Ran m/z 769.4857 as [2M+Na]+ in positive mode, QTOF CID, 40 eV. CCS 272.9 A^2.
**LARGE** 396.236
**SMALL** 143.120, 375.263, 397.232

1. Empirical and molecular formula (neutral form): C20H31N5O2
2. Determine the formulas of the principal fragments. 143.120 C7H15N2O+
3. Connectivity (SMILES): CNC(=O)C1CCCN(C(=O)NCC2CCN(Cc3ccncc3)CC2)C1
